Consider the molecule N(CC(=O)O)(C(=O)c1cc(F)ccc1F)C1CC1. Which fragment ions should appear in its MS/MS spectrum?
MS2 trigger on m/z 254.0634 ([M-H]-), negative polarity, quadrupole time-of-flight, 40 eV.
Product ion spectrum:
strong (>30%): 93.0137 113.0201
medium (5-30%): 73.0074 127.0363 134.0407 149.0278 150.0353 162.0359
weak (<5%): 95.0290 107.0298 142.0294 142.0666
